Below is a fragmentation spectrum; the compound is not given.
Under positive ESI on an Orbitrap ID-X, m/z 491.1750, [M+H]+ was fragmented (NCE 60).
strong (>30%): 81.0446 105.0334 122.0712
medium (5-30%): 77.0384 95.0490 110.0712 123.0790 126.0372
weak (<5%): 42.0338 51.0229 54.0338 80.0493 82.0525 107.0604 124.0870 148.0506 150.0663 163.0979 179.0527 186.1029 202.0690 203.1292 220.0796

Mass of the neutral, [M+H]+ basis: 491.1750 - 1.0073 = 490.1677 Da
Of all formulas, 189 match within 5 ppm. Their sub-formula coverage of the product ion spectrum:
C18H28ClFN8O3S -0.1 ppm, 100%
C26H26N4O4S +0.5 ppm, 100%
C19H26N10O2S2 -0.9 ppm, 100%
C24H28F2N4OS2 +0.9 ppm, 100%
Equal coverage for C26H26N4O4S and C19H26N10O2S2 in the MS/MS; the formula we report is C26H26N4O4S (+0.5 ppm, RDBE 16).
Fragment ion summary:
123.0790 C6H9N3+, loss of C20H18NO4S
122.0712 C6H8N3+, loss of C20H19NO4S
110.0712 C5H8N3+, loss of C21H19NO4S
105.0334 C7H5O+, loss of C19H22N4O3S; benzoyl
95.0490 C6H7O+, loss of C20H20N4O3S
Fragment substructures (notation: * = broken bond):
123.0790 *Cc1cnc(C)nc1N
122.0712 *Cc1cnc(C)nc1N
110.0712 *c1cnc(C)nc1N
How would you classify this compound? Benzoic acids and derivatives
Spectrum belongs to Bentiamine (C26H26N4O4S); structure given as CC(=C(CCOC(=O)c1ccccc1)SC(=O)c1ccccc1)N(C=O)Cc1cnc(C)nc1N.
